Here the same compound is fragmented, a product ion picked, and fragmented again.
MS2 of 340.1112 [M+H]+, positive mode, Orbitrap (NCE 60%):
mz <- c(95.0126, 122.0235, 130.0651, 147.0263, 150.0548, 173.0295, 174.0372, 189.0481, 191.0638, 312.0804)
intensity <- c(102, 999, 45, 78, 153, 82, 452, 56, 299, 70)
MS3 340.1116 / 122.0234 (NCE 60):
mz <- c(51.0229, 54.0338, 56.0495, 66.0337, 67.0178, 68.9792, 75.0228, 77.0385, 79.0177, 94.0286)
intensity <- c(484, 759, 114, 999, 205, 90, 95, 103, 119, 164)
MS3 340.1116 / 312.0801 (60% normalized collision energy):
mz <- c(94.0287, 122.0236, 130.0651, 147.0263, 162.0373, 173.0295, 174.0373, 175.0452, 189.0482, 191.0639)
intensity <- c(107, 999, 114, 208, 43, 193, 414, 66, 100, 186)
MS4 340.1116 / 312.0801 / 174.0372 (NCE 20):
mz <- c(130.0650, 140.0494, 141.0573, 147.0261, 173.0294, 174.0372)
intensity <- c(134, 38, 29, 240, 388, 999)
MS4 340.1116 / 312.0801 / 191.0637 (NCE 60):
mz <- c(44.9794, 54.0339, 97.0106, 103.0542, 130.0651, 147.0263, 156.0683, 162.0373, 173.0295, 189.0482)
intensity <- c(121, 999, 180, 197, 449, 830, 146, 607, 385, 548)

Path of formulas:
C18H18N3O2S+, minus C12H14N2S gives C6H4NO2+
C18H18N3O2S+, minus C2H4 gives C16H14N3O2S+, minus C6H6N2O2 gives C10H8NS+
C18H18N3O2S+, minus C2H4 gives C16H14N3O2S+, minus C6H3NO2 gives C10H11N2S+
formula	C18H17N3O2S
smiles	CCOc1ccc(C(=O)NCc2cncc(-c3cccs3)c2)cn1
